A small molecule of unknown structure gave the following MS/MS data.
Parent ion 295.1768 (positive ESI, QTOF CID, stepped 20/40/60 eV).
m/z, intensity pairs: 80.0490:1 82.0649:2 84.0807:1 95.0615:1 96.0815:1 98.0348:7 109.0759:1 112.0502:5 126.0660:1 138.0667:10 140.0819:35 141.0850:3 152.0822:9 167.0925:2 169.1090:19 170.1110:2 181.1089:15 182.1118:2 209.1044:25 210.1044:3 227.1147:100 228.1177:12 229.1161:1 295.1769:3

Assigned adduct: [M+H]+. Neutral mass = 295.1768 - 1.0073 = 294.1695 Da.
The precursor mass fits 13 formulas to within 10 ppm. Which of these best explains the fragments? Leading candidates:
C14H22N4O3 +1.1 ppm, 92%
C12H27N2O4P -4.5 ppm, 91%
C12H19FN8 -7.3 ppm, 83%
Fragment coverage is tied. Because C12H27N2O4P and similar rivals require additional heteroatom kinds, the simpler C14H22N4O3 is chosen (+1.1 ppm; RDBE 6).
Fragment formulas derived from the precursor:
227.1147 C9H15N4O3+, loss of C5H8
209.1044 C9H13N4O2+, loss of C5H10O
181.1089 C8H13N4O+, loss of C6H10O2
169.1090 C7H13N4O+, loss of C7H10O2
152.0822 C7H10N3O+, loss of C7H13NO2
140.0819 C6H10N3O+, loss of C8H13NO2
138.0667 C6H8N3O+, loss of C8H15NO2
112.0502 C4H6N3O+, loss of C10H17NO2
98.0348 C3H4N3O+, loss of C11H19NO2
Q: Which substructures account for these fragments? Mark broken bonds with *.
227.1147 *OCC(=O)N1CCCC(c2nc(=O)[nH][nH]2)C1
209.1044 *CC(=O)N1CCCC(c2nc(=O)[nH][nH]2)C1
169.1090 *N1CCCC(c2nc(=O)[nH][nH]2)C1
152.0822 *CCCC(C*)c1nc(=O)[nH][nH]1
Conclusion: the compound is O=C(COC1CCCC1)N1CCCC(c2nc(=O)[nH][nH]2)C1, formula C14H22N4O3.
